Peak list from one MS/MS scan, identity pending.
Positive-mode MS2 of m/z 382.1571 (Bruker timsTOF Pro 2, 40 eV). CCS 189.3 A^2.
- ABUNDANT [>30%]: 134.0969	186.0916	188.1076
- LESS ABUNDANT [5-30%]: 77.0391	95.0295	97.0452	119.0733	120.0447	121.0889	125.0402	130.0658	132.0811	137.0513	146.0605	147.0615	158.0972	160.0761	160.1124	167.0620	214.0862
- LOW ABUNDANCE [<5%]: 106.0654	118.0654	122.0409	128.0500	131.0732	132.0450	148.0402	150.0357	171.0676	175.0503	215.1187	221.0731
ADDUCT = [M+H]+
FORMULA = C21H20FN3O3
SMILES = c1cccc(OCc2noc(C3CC(=O)N(c4ccc(CC)cc4)C3)n2)c1F
